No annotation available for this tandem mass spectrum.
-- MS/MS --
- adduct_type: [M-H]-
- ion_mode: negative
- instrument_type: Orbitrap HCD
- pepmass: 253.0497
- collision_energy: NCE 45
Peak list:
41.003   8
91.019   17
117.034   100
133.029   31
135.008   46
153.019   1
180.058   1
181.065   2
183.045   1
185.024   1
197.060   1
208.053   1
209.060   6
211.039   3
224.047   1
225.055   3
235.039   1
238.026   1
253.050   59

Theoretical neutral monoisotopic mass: 254.0579. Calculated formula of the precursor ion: C15H9O4-. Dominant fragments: 225.055 C14H9O3-, 209.060 C14H9O2-, 133.029 C8H5O2-, 117.034 C8H5O-, 91.019 C6H3O-. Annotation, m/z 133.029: C8H5O2-. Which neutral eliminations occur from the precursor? CO (carbon monoxide) to 225.055. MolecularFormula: C15H10O4. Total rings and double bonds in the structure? 11. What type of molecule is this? Flavones. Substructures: phenol, benzene ring. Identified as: 4',5-Dihydroxyflavone. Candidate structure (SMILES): O=c1cc(-c2ccc(O)cc2)oc2cccc(O)c12.
